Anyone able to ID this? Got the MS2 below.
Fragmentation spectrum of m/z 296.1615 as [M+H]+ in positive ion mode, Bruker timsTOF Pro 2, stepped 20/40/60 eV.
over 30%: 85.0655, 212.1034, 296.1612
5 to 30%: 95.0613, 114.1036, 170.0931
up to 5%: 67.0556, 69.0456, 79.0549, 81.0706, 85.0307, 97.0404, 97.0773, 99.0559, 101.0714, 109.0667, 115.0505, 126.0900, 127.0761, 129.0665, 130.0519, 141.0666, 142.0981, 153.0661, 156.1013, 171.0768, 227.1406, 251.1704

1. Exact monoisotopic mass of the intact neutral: 295.1532
2. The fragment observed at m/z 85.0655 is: C5H9O+
3. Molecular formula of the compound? C14H21N3O4
4. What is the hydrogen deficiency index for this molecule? 6
5. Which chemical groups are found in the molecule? amide
6. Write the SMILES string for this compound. Cc1noc(COC2CN(C(=O)CC3CCCCO3)C2)n1
